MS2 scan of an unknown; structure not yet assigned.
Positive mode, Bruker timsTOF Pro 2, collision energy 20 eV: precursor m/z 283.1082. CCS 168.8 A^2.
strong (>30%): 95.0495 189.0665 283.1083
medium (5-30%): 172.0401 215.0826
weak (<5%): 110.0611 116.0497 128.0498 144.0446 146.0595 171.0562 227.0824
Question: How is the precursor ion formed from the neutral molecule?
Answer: [M+H]+
Question: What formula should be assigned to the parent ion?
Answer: C16H15N2O3+
Question: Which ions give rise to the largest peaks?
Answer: 215.0826 C12H11N2O2+, 189.0665 C10H9N2O2+, 172.0401 C10H6NO2+, 95.0495 C6H7O+
Question: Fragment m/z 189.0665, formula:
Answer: C10H9N2O2+
Question: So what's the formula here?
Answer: C16H14N2O3
Question: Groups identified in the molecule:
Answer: amide; phenol; benzene ring; pyridine; furan
Question: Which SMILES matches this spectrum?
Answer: CC(NC(=O)c1cc(O)nc2ccccc12)c1ccco1
